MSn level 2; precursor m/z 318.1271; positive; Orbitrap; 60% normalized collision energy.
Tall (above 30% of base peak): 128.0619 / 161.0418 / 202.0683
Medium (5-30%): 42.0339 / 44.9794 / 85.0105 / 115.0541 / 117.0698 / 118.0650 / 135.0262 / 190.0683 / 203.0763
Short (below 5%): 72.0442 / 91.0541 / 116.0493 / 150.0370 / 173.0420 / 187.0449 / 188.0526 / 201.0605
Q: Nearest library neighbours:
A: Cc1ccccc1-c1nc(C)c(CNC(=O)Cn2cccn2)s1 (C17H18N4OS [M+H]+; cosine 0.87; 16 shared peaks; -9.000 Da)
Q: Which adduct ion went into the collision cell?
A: [M+H]+
Q: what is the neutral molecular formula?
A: C16H19N3O2S
Q: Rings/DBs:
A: 9
Q: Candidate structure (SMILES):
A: CC(=O)NCC(=O)NCc1sc(-c2ccccc2C)nc1C
